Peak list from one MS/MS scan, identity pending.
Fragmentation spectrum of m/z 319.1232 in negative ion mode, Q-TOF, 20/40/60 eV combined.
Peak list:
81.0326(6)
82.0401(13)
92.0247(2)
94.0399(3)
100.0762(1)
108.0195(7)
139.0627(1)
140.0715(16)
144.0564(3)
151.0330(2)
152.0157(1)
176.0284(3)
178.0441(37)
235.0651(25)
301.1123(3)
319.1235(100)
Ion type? [M-H]-. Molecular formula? C15H20N4O2S. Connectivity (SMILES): CCC(C)C(=O)NCC(=O)Nc1ccnn1Cc1ccsc1.
